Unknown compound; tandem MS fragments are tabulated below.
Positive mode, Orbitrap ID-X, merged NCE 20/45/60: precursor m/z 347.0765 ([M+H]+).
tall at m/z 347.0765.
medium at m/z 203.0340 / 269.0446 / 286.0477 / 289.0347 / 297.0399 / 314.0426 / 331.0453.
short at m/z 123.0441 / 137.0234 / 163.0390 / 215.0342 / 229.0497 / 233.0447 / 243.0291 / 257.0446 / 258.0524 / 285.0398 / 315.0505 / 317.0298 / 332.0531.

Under [M+H]+, neutral M equals 347.0765 - 1.0073 = 346.0692 Da.
We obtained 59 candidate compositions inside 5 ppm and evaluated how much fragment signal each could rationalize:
C12H11N8O3P +0.1 ppm, 92%
C17H14O8 +1.0 ppm, 93%
C15H16F2O5S +1.7 ppm, 94%
Result: C17H14O8 (+1.0 ppm, RDBE 11). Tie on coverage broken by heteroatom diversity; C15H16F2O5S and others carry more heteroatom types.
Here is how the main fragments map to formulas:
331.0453 C16H11O8+, loss of CH4
317.0298 C15H9O8+, loss of C2H6
314.0426 C16H10O7+, loss of CH5O
297.0399 C16H9O6+, loss of CH6O2
289.0347 C14H9O7+, loss of C3H6O
286.0477 C15H10O6+, loss of C2H5O2
285.0398 C15H9O6+, loss of C2H6O2
269.0446 C15H9O5+, loss of C2H6O3
203.0340 C11H7O4+, loss of C6H8O4
Rough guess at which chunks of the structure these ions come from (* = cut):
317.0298 *Oc1c(O)cc2oc(-c3ccc(O)c(O)c3)c(O*)c(=O)c2c1O
286.0477 *c1c(O)cc2oc(-c3ccc(O)c(O)c3)c(*)c(=O)c2c1O
285.0398 *c1c(O)cc2oc(-c3ccc(O)c(O)c3)c(*)c(=O)c2c1O
Biosynthetic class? Shikimates and Phenylpropanoids; Flavonoids
Taxonomic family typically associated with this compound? Asteraceae
Identified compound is Axillarin; C17H14O8; Oc1cc2oc(-c3ccc(O)c(O)c3)c(OC)c(=O)c2c(O)c1OC
